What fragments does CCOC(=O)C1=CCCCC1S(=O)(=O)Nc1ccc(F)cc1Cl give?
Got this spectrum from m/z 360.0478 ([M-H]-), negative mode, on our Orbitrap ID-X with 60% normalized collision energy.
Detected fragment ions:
144.0010 <1.000>, 108.0246 <0.100>, 142.9931 <0.050>
